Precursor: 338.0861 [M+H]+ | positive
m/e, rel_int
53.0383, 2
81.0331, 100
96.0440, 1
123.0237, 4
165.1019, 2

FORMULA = C16H16FNO4S
FRAGMENTS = 123.0237 C7H4FO+; 81.0331 C5H5O+
SMILES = O=C(c1cccc(F)c1)N1CCC(S(=O)(=O)Cc2ccco2)C1
INSTRUMENT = Orbitrap ID-X
COLLISION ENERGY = NCE 30%
